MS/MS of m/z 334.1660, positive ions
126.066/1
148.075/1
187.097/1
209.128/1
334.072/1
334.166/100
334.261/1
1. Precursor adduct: [M+H]+
2. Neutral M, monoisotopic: 333.1590
3. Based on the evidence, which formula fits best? C19H19N5O
4. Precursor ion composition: C19H20N5O+
5. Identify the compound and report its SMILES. Cc1cncc(CCC(=O)Nc2ccc(Nc3ncccn3)cc2)c1
6. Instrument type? Orbitrap ID-X
7. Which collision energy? 20% (normalized)
